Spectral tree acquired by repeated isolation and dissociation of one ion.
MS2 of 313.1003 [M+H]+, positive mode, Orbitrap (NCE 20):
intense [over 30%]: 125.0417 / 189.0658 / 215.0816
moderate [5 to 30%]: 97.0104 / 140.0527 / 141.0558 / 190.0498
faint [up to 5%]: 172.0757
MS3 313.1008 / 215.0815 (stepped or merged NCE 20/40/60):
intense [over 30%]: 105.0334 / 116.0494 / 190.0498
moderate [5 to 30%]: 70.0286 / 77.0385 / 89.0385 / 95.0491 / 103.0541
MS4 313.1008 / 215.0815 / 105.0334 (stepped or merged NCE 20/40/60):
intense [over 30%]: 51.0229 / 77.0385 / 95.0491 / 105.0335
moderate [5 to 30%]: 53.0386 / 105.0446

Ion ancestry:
C17H17N2O2S+, minus C5H6S gives C12H11N2O2+
formula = C17H16N2O2S
smiles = c1c(C(=O)NC(C)Cc2cccs2)noc1-c1ccccc1
